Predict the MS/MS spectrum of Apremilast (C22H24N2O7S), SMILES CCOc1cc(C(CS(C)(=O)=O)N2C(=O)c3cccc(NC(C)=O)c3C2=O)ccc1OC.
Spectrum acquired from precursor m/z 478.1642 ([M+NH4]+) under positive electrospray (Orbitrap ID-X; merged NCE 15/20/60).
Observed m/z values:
m/z,I,Annotation
257.0838,100,C12H17O4S+
178.0989,64,C11H14O2+
150.0676,44,C9H10O2+
135.0441,11,C8H7O2+
188.0580,3,
205.0606,2,C10H9N2O3+
